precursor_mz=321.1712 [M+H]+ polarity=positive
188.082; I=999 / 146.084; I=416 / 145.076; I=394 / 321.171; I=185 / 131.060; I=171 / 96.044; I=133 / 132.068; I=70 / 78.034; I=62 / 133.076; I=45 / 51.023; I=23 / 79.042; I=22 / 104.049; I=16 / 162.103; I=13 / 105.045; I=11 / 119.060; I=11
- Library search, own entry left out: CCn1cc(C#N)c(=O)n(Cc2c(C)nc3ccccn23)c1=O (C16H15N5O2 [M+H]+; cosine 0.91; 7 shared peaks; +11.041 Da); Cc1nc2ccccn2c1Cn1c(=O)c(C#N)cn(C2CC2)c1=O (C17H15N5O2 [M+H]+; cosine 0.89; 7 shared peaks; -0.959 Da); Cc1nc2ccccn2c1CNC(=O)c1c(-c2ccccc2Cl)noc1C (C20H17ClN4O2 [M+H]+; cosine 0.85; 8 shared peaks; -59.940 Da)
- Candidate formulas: C11H22ClFN8 (-0.2 ppm), C19H20N4O (+0.7 ppm), C11H24N6O3S (+2.7 ppm), C18H24O5 (+4.8 ppm); 14 CHNOPSFCl formulas within 5 ppm
- what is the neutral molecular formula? C19H20N4O
- Which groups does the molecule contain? urea; benzene ring; pyridine; imidazole
- Suggested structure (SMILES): Cc1nc2ccccn2c1CNC(=O)NCC1Cc2ccccc21
- MS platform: Orbitrap ID-X, MSn scans merged into one pseudo-MS2
- Which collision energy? stepped or merged NCE 20/30/40/60
